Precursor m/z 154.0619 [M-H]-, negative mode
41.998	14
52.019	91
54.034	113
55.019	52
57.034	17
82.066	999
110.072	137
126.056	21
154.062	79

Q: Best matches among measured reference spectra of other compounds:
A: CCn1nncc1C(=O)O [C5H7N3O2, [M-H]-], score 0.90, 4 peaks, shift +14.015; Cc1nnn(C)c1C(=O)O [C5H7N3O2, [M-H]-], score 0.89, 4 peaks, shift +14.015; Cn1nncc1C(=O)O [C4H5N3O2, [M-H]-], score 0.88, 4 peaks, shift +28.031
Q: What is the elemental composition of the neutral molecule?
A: C6H9N3O2
Q: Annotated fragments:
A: 110.072 C5H8N3-
Q: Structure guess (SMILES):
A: n1(CC)nnc(C)c1C(=O)O
Q: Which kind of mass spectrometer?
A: Orbitrap ID-X, MSn scans merged into one pseudo-MS2
Q: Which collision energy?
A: stepped or merged NCE 15/20/40/60
